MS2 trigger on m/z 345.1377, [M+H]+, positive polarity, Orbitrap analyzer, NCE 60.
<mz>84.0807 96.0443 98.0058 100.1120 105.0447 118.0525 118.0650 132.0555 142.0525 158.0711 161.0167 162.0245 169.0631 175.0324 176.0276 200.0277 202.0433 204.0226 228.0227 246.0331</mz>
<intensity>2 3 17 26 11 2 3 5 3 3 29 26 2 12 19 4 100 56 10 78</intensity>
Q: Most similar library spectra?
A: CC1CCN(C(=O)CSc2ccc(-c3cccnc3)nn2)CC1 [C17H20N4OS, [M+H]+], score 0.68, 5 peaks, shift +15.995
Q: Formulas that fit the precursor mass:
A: C17H20N4O2S (-0.8 ppm), C11H19F3N4O5 (-1.0 ppm), C9H22ClFN8OS (-1.6 ppm); 34 CHNOPSFCl formulas within 5 ppm
Q: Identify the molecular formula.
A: C17H20N4O2S
Q: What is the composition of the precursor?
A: C17H21N4O2S+
Q: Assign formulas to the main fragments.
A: 246.0331 C11H8N3O2S+; 204.0226 C9H6N3OS+; 202.0433 C10H8N3S+; 161.0167 C8H5N2S+; 100.1120 C6H14N+
Q: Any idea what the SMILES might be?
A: CC(=O)Nc1c(-c2ccccn2)nsc1C(=O)N1CCC(C)CC1
Q: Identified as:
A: N-[5-(4-METHYLPIPERIDINE-1-CARBONYL)-3-(PYRIDIN-2-YL)-1,2-THIAZOL-4-YL]ACETAMIDE
